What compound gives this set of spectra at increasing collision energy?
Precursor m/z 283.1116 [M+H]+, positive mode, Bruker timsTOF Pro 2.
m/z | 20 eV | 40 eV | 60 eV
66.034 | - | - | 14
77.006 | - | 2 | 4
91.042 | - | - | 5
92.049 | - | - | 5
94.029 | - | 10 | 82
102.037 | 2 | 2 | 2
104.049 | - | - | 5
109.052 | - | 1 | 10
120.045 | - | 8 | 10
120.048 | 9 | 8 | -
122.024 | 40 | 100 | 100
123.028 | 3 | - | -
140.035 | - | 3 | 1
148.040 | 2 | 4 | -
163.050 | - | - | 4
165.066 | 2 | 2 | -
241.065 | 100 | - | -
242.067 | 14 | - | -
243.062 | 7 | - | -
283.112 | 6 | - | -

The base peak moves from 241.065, C10H13N2O3S+, at the lowest energy to 122.024, C6H4NO2+, at the highest.
1. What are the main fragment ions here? 241.065 C10H13N2O3S+, 122.024 C6H4NO2+, 94.029 C5H4NO+, 66.034 C4H4N+
2. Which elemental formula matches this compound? C13H18N2O3S
3. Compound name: 4-[6-(propan-2-yloxy)pyridine-3-carbonyl]-1lambda4-thiomorpholin-1-one
4. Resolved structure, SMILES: CC(C)Oc1ccc(C(=O)N2CCS(=O)CC2)cn1
